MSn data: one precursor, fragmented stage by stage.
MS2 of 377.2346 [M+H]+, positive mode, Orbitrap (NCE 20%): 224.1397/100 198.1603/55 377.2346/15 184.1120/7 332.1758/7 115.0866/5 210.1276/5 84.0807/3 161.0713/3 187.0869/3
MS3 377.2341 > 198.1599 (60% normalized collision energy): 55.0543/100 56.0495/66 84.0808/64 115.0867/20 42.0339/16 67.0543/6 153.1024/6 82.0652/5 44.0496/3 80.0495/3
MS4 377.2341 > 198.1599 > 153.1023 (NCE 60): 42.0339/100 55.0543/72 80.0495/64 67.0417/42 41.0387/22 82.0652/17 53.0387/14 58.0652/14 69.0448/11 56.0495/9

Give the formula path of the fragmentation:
C20H30FN4O2+ -(C10H10FNO)-> C10H20N3O+ -(C2H7N)-> C8H13N2O+
1. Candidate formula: C20H29FN4O2
2. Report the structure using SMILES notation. N1(CC)CCN(C2CCN(C(=O)NC(C)Cc3ccccc3F)CC2)C1=O
